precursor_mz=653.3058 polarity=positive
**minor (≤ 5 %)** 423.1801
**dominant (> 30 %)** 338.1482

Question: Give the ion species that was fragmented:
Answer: [2M+Na]+
Question: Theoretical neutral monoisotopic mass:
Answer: 315.1583
Question: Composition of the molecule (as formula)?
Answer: C17H21N3O3
Question: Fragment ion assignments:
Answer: 338.1482 C17H21N3NaO3+
Question: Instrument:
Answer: Bruker timsTOF Pro 2
Question: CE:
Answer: stepped 20/40/60 eV
Question: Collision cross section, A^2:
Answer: 258.5
